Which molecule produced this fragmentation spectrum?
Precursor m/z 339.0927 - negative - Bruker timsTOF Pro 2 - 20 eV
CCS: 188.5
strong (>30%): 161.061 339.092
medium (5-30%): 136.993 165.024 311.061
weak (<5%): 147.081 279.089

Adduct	[M-H]-
Formula	C17H16N4O2S
Groups	amide; nitrile; thioether; benzene ring; imidazole
Smiles	Cc1cc2c(cc1C)C(C(=O)Nc1nc3n(c1C#N)CCS3)CO2
Name	N-{5-cyano-2H,3H-imidazo[2,1-b][1,3]thiazol-6-yl}-5,6-dimethyl-2,3-dihydro-1-benzofuran-3-carboxamide
